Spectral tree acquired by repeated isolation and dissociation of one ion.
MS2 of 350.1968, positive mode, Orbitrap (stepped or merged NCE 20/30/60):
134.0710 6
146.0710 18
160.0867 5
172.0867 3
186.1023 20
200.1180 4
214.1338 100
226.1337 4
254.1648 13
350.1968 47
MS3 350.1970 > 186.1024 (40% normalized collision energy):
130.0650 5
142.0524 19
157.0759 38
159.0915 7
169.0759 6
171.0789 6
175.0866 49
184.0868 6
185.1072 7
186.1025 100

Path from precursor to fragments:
C20H24N5O+ -(C9H12N2O)-> C11H12N3+
1. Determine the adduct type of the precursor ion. [M+H]+
2. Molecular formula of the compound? C20H23N5O
3. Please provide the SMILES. c1ccc2[nH]c(N3CCC(COc4ccc(C5CC5)nn4)CC3)nc2c1
